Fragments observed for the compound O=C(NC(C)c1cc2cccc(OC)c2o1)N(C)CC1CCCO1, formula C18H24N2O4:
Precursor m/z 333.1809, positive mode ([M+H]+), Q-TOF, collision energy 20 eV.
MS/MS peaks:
116.1076 (1.000)
175.0760 (0.353)
142.0869 (0.243)
159.1135 (0.080)
185.1292 (0.070)
333.1809 (0.050)
85.0649 (0.040)
166.0993 (0.033)
185.0272 (0.029)
CCS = 180.4
